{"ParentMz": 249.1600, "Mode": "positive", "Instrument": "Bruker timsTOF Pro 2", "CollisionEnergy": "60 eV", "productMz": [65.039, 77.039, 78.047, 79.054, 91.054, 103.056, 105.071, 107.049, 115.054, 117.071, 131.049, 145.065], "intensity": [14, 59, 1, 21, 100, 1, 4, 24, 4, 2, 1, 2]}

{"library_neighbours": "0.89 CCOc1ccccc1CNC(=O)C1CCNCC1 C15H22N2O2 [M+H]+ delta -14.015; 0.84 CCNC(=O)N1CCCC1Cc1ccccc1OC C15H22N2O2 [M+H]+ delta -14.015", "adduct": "[M+H]+", "candidate_formulas": "C14H20N2O2 (+1.0 ppm), C7H20N8S (-1.8 ppm), C11H21FN2O3 (-3.6 ppm); 7 CHNOPSFCl formulas within 10 ppm", "formula": "C14H20N2O2", "precursor_ion": "C14H21N2O2+", "fragments": "107.049 C7H7O+, 91.054 C7H7+, 79.054 C6H7+, 77.039 C6H5+, 65.039 C5H5+", "name": "1-[(2-ethoxyphenyl)methyl]-3-(2-methylprop-2-en-1-yl)urea", "smiles": "C=C(C)CNC(=O)NCc1ccccc1OCC"}
